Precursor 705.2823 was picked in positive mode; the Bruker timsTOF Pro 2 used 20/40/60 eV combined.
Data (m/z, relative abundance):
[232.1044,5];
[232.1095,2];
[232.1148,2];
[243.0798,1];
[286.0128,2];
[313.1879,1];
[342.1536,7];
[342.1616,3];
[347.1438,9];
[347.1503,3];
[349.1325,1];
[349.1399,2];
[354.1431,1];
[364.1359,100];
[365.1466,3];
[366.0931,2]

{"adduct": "[2M+Na]+", "formula": "C15H18F3N5O", "groups": "tertiary amine; piperidine; pyrazole; trifluoromethyl", "smiles": "FC(F)(F)c1cc(C2CCCN(Cc3nnc(C4CC4)o3)C2)n[nH]1"}
